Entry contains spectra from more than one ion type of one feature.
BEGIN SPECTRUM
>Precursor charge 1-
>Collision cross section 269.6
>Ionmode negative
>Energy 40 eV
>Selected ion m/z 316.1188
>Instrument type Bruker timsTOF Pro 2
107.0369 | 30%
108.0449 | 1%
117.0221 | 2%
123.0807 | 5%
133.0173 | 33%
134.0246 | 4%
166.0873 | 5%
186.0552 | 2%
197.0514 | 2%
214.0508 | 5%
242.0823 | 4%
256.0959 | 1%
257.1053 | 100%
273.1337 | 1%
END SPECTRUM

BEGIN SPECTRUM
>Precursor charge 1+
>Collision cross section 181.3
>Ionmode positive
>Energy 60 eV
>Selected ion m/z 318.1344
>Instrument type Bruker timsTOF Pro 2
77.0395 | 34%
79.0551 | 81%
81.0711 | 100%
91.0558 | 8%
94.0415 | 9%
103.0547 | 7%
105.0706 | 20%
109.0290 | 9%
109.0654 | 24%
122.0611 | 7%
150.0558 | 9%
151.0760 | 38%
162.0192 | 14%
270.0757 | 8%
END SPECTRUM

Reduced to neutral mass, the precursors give 317.1261 from 316.1188 as [M-H]-, 317.1271 from 318.1344 as [M+H]+.
1. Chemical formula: C17H19NO5
2. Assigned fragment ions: from the [M+H]+ precursor, 151.0760 C9H11O2+, 109.0654 C7H9O+, 81.0711 C6H9+, 79.0551 C6H7+, 77.0395 C6H5+
3. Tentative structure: COc1cc(C(=O)O)ccc1NC(=O)c1cc(C(C)C)oc1C
